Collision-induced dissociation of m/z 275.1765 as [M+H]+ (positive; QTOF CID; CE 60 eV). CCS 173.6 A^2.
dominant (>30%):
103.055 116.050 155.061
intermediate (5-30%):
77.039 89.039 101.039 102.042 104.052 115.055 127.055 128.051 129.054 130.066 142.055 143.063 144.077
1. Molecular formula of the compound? C16H22N2O2
2. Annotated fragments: 155.061 C10H7N2+; 116.050 C8H6N+; 103.055 C8H7+
3. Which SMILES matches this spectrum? CC(C)(O)CCN1CCOC(c2cccc(C#N)c2)C1
